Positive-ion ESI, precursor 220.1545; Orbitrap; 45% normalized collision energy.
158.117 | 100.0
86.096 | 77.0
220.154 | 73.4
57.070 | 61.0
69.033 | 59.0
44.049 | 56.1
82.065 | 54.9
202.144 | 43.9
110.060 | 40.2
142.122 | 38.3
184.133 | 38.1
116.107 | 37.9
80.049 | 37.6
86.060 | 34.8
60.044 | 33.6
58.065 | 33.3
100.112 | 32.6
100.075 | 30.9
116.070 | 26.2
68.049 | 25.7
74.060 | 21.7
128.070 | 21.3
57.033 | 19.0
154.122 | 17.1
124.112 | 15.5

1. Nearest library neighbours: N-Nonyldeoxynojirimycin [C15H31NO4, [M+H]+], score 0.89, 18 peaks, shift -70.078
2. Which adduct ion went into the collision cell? [M+H]+
3. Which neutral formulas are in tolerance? C10H21NO4 (+0.8 ppm)
4. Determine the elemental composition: C10H21NO4
5. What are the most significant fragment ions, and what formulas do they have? 158.117 C8H16NO2+, 86.096 C5H12N+, 57.070 C4H9+
6. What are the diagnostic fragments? 57.070 = butyl cation
7. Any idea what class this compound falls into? Piperidines
8. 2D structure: CCCCN1CC(O)C(O)C(O)C1CO
9. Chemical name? Miglustat
